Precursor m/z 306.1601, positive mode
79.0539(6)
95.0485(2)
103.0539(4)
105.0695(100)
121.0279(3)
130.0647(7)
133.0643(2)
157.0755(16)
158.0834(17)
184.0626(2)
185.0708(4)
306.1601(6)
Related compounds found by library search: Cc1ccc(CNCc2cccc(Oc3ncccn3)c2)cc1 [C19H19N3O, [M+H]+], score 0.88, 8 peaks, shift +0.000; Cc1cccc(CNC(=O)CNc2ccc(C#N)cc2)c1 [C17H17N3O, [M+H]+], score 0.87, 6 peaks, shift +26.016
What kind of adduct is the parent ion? [M+H]+
State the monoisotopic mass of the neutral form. 305.1528
Candidate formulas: C19H19N3O (0.0 ppm), C9H17F2N9O (+1.3 ppm), C13H24ClF4N (-1.7 ppm), C11H23N5O3S (+2.2 ppm); 10 CHNOPSFCl formulas within 5 ppm
What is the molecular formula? C19H19N3O
Which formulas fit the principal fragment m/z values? 158.0834 C10H10N2+; 157.0755 C10H9N2+; 105.0695 C8H9+
SMILES: Cc1ccc(C)c(C(=O)NCc2ccc(-n3ccnc3)cc2)c1
Molecule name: N-{[4-(1H-IMIDAZOL-1-YL)PHENYL]METHYL}-2,5-DIMETHYLBENZAMIDE
Which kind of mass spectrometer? Orbitrap ID-X
Energy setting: 60% (normalized)
